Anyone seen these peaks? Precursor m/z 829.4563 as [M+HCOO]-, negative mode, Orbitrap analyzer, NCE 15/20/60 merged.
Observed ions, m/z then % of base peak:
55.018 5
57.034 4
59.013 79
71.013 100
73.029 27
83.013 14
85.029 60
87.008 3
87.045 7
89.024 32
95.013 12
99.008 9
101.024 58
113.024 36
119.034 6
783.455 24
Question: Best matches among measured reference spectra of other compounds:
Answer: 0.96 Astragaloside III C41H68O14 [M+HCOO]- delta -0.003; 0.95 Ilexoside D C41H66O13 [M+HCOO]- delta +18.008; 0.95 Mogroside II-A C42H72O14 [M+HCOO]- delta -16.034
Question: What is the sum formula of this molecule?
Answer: C41H68O14
Question: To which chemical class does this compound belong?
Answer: Lipids and lipid-like molecules > Steroids and steroid derivatives
Question: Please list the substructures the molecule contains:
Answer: alcohol, glycoside, steroid-type tetracycle
Question: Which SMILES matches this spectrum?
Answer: CC(C)(OC1OC(CO)C(O)C(O)C1O)C1CCC(C)(C2C(O)CC3(C)C4CC(O)C5C(C)(C)C(OC6OCC(O)C(O)C6O)CCC56CC46CCC23C)O1
Question: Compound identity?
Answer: Isoastragaloside IV
Question: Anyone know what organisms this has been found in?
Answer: Astragalus mongholicus, Astragalus membranaceus, Astragalus malacophyllus
